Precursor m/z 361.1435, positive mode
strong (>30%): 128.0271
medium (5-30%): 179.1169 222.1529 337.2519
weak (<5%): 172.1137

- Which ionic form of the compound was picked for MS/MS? [M+H]+
- So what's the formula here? C18H21ClN4O2
- Precursor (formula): C18H22ClN4O2+
- Product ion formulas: 179.1169 C10H15N2O+, 128.0271 C6H7ClN+
- Calc. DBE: 10
- Anyone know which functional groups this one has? amide, pyridine, pyrrolidine, aryl chloride
- Putative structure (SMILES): CN(Cc1cc(Cl)cn1C)C(=O)C1CCCN1C(=O)c1ccccn1
- Which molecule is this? (2S)-N-[(4-chloro-1-methyl-1H-pyrrol-2-yl)methyl]-N-methyl-1-(pyridine-2-carbonyl)pyrrolidine-2-carboxamide
- Which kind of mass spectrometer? Bruker timsTOF Pro 2
- CE: 20/40/60 eV combined
- CCS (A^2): 255.1
